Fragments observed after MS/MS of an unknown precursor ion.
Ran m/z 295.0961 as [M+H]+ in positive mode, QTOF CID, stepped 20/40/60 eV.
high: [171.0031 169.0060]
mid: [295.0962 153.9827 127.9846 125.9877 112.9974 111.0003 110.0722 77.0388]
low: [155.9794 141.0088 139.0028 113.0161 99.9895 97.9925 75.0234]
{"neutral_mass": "294.0884", "formula": "C13H15ClN4O2", "groups": "amide, methoxy, benzene ring, aryl chloride", "smiles": "CCn1cnnc1CNC(=O)c1cc(Cl)ccc1OC"}
